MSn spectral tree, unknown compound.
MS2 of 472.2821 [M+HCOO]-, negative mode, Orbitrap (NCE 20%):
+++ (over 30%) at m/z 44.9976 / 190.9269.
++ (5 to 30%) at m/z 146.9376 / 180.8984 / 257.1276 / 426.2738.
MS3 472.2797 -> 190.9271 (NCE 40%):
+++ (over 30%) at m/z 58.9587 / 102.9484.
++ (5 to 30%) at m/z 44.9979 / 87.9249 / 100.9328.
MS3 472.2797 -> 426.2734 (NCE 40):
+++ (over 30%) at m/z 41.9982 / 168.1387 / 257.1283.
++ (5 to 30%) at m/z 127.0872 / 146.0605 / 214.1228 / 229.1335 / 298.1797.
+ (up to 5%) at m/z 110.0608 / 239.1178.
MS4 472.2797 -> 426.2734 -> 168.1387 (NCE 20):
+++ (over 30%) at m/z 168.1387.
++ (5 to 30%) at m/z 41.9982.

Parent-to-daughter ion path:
C26H38N3O5- -(CH2O2)-> C25H36N3O3- -(C15H18N2O2)-> C10H18NO-
1. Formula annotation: C25H37N3O3
2. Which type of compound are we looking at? Organic acids and derivatives / Carboxylic acids and derivatives
3. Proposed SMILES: CC(C)C1CCC(C(=O)NC(Cc2ccccc2)C(=O)N2CCC(C(N)=O)CC2)CC1
